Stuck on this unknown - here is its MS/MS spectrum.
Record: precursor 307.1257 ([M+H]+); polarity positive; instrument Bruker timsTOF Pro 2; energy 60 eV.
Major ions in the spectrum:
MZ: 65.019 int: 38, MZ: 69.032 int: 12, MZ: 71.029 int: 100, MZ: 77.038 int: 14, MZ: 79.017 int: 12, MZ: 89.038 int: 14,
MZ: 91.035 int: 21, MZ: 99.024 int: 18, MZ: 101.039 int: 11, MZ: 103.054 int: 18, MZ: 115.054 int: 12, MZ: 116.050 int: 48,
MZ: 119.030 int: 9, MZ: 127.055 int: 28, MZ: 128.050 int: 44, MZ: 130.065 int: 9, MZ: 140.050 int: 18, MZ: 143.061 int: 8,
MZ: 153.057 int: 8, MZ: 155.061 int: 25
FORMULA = C16H16F2N2O2
GROUPS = amide, nitrile, benzene ring, morpholine
NAME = 3-[4-(2,2-difluoro-3-methylcyclopropanecarbonyl)morpholin-2-yl]benzonitrile
SMILES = CC1C(C(=O)N2CCOC(c3cccc(C#N)c3)C2)C1(F)F
